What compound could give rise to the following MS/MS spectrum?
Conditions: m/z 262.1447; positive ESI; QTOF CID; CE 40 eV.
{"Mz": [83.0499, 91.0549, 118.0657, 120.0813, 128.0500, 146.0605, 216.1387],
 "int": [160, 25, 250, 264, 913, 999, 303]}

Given [M+H]+, one obtains M = 262.1447 - 1.0073 = 261.1374 Da.
Note: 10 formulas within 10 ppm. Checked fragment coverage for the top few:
C8H19N7OS +0.9 ppm, 10%
C15H19NO3 +3.6 ppm, 95%
C13H16FN5 -5.9 ppm, 50%
C9H20N5O2P +7.5 ppm, 20%
C8H16FN7O2 +9.5 ppm, 76%
Most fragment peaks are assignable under C15H19NO3, so it is kept (+3.6 ppm, RDBE 7).
With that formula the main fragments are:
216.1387 C14H18NO+, loss of formic acid (or H2O + CO) (CH2O2)
146.0605 C9H8NO+, loss of C6H12O2
128.0500 C9H6N+, loss of C6H14O3
120.0813 C8H10N+, loss of C7H10O3
118.0657 C8H8N+, loss of C7H12O3
83.0499 C5H7O+, loss of C10H13NO2
Fragment-to-structure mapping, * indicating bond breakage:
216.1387 *CC(C)(C)CC(=O)N1CCc2ccccc21
146.0605 *C(=O)N1CCc2ccccc21
120.0813 *N1CCc2ccccc21
118.0657 *N1CCc2ccccc21
The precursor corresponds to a C15H19NO3 species with structure CC(C)(CC(=O)O)CC(=O)N1CCc2ccccc21.
